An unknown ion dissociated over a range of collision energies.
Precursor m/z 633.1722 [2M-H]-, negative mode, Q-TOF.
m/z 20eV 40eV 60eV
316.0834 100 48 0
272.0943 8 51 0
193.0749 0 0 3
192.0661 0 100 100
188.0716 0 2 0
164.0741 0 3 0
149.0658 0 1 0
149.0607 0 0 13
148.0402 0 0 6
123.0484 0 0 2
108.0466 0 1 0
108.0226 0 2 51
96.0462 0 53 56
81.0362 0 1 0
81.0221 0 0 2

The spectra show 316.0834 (C16H14NO6-) as the strongest signal at low energy, with 192.0661 (C10H10NO3-) taking its place at high energy.
Question: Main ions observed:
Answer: 316.0834 C16H14NO6-; 272.0943 C15H14NO4-; 192.0661 C10H10NO3-; 149.0607 C9H9O2-; 108.0226 C6H4O2-; 96.0462 C5H6NO-
Question: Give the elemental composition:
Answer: C16H15NO6
Question: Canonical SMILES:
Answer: o1c(CNC(=O)C2Oc3ccccc3OC2C)ccc1C(=O)O
